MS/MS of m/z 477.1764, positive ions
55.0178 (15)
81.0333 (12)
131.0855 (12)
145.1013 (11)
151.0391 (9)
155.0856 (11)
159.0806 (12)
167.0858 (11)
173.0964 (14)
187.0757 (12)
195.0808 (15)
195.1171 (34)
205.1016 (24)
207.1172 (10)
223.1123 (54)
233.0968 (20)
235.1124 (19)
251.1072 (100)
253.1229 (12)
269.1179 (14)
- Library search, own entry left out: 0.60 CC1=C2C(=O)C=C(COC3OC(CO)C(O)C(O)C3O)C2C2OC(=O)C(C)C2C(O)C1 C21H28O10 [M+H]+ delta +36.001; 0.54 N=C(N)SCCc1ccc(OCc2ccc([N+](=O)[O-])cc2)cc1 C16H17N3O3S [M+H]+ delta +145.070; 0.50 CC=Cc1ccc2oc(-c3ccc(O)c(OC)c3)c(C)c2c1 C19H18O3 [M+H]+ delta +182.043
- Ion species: [M+H]+
- Give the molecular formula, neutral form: C24H28O10
- Class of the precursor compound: Prenol lipids / Terpene lactones
- Tentative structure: COC(=O)C1(O)C(OC(C)=O)CCC2C3(CC(c4ccoc4)OC3=O)C(C)=CCC21C(=O)OC
- Which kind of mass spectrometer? Orbitrap ID-X
- Energy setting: NCE 60%
